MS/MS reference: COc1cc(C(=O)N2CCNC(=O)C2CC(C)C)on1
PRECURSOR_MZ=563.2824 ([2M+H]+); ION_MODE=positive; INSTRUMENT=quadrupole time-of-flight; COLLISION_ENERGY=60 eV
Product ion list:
86.0978:91 126.0196:152 169.0615:999 254.1499:95
